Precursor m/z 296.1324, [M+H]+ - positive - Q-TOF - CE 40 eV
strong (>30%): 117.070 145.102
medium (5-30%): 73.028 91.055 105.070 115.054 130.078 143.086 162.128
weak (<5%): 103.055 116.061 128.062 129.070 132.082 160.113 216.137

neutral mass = 295.1242
precursor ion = C15H22NO3S+
fragments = 162.128 C11H16N+, 145.102 C11H13+, 117.070 C9H9+, 105.070 C8H9+, 91.055 C7H7+
formula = C15H21NO3S
smiles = CCC1c2ccccc2CCN1C(=O)CCS(C)(=O)=O
name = 1-(1-ethyl-1,2,3,4-tetrahydroisoquinolin-2-yl)-3-methanesulfonylpropan-1-one
